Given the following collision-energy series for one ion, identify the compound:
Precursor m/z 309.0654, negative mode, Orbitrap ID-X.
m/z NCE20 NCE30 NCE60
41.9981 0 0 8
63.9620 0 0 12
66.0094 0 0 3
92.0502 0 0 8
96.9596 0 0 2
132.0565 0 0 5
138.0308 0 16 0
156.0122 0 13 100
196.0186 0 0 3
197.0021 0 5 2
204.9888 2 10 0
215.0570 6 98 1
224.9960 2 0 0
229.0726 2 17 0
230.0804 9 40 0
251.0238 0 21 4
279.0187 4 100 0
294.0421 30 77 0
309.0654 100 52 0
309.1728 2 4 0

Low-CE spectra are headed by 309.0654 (C12H13N4O4S-); high-CE spectra are headed by 156.0122 (C6H6NO2S-).
Identify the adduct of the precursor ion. [M-H]-. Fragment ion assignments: 294.0421 C11H10N4O4S-; 279.0187 C10H7N4O4S-; 251.0238 C9H7N4O3S-; 156.0122 C6H6NO2S-; 138.0308 C5H4N3O2-; 63.9620 O2S-. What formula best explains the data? C12H14N4O4S. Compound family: Benzene and substituted derivatives / Benzenesulfonamides. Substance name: Sulfadoxine. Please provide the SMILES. COc1ncnc(NS(=O)(=O)c2ccc(N)cc2)c1OC.
